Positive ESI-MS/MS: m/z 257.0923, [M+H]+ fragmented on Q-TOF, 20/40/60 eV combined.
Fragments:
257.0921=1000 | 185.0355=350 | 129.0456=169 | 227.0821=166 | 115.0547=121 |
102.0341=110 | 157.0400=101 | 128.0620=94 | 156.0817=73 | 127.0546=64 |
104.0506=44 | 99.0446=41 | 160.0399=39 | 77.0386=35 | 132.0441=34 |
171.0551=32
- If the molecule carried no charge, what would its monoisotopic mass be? 256.0848
- Annotated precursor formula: C14H13N2O3+
- Major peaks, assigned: 227.0821 C13H11N2O2+, 185.0355 C10H5N2O2+, 157.0400 C9H5N2O+
- Fragment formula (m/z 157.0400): C9H5N2O+
- Observed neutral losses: CH2O (formaldehyde) to 227.0821
- Which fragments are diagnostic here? 77.0386 = phenyl
- So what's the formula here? C14H12N2O3
- RDBE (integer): 10
- Which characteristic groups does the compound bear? benzene ring; furan
- Suggested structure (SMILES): C1CC(c2nc(-c3cc4ccccc4o3)no2)CO1
